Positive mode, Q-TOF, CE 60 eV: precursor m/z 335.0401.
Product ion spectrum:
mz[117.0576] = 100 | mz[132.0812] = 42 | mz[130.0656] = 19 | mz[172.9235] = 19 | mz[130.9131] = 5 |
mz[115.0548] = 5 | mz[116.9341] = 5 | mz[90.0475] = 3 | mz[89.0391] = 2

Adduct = [M+H]+
Formula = C15H15BrN2O2
Smiles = CN(C(=O)c1ccoc1Br)C1CCCc2cccnc21
